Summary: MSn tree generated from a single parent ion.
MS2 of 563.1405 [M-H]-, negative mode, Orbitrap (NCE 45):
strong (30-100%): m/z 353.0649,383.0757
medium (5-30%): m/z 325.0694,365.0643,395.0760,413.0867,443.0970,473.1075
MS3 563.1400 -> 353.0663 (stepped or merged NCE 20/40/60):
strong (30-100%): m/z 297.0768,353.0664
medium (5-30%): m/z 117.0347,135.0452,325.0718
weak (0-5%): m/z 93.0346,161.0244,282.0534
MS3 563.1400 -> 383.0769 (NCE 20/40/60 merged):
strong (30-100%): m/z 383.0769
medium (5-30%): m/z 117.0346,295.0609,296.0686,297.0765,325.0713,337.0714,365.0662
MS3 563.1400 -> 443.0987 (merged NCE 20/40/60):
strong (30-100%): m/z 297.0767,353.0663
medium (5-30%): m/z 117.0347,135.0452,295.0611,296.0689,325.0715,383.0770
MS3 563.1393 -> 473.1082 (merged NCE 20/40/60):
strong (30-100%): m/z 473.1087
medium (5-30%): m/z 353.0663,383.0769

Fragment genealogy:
C26H27O14- -(C7H14O7)-> C19H13O7-
C26H27O14- -(C6H12O6)-> C20H15O8-
C26H27O14- -(C4H8O4)-> C22H19O10-
C26H27O14- -(C3H6O3)-> C23H21O11-
Formula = C26H28O14
Class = Flavonoid glycosides
Smiles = O=c1cc(-c2ccc(O)cc2)oc2c(C3OCC(O)C(O)C3O)c(O)c(C3OC(CO)C(O)C(O)C3O)c(O)c12
Name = Schaftoside
Reported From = Passiflora incarnata, Vitex polygama, Vitex lucens and others
